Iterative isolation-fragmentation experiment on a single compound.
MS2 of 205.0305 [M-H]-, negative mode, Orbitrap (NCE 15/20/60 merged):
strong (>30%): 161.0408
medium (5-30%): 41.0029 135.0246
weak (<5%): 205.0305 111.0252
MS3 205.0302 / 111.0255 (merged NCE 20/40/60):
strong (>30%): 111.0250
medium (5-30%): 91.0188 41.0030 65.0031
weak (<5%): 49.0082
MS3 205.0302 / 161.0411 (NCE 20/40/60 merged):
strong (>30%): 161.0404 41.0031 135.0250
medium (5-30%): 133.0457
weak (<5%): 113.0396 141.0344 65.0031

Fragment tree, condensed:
C11H6FO3-, minus CO2 gives C10H6FO-
formula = C11H7FO3
smiles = O=C(O)c1occc1-c1ccc(F)cc1
